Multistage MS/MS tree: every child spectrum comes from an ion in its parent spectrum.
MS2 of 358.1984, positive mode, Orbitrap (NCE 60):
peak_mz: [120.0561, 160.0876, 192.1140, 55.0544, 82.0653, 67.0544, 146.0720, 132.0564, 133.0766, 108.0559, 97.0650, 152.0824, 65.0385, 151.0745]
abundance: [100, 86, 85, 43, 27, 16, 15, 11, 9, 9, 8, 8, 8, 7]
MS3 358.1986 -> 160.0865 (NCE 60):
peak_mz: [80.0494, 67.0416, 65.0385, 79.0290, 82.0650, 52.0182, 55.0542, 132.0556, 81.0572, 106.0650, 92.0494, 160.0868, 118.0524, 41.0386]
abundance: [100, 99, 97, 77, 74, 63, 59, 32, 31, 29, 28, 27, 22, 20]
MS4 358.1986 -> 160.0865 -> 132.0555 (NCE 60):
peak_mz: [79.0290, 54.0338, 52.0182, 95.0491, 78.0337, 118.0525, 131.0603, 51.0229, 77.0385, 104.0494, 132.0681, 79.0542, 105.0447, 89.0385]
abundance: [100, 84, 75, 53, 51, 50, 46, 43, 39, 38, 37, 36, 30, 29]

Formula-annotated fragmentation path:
C17H24N7O2+ -(C8H14N4O2)-> C9H10N3+ -(C2H4)-> C7H6N3+
How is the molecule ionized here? [M+H]+
Assigned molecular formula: C17H23N7O2
Write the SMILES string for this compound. COC1CC(CNC(=O)c2cn(CC3CC3)nn2)N(c2ccncn2)C1
